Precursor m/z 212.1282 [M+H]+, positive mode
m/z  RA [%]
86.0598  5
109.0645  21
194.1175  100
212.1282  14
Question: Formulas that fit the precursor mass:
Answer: C11H17NO3 (+0.4 ppm), C9H19F2NS (+1.4 ppm), C6H18ClN5O (+4.4 ppm)
Question: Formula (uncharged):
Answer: C11H17NO3
Question: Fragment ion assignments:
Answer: 194.1175 C11H16NO2+, 109.0645 C7H9O+, 86.0598 C4H8NO+
Question: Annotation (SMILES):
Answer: O=C(O)C1CCCCC1N1CCCC1=O
Question: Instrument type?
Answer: Orbitrap ID-X
Question: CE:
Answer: NCE 15
